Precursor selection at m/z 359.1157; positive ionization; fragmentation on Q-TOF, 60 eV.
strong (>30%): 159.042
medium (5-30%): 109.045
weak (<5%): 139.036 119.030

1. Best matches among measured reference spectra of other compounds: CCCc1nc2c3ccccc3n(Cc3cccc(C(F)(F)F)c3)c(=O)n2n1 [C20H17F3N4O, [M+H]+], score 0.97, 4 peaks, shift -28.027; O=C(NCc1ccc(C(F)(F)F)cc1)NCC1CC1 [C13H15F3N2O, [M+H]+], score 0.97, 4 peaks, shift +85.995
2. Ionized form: [M+H]+
3. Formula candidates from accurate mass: C12H19ClN8OS (-1.9 ppm), C15H17F3N4OS (+2.5 ppm), C8H14F4N10S (+6.8 ppm), C14H25ClF2N2S2 (-8.8 ppm), C13H17F2N6O2P (-9.6 ppm); 103 CHNOPSFCl formulas within 10 ppm
4. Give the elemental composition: C15H17F3N4OS
5. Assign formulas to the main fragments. 159.042 C8H6F3+; 109.045 C7H6F+
6. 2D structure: CCc1nnc(NC(=O)CN(C)Cc2ccc(C(F)(F)F)cc2)s1
